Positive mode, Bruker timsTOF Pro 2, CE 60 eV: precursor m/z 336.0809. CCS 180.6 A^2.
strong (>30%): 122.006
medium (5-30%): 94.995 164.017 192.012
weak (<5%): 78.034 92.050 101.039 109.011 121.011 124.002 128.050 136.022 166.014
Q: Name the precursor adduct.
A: [M+H]+
Q: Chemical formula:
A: C18H13N3O2S
Q: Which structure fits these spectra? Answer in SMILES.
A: O=C1CSc2ccc(C(=O)Nc3cccc4cccnc34)cc2N1
Q: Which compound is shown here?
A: 3-oxo-N-(quinolin-8-yl)-3,4-dihydro-2H-1,4-benzothiazine-6-carboxamide
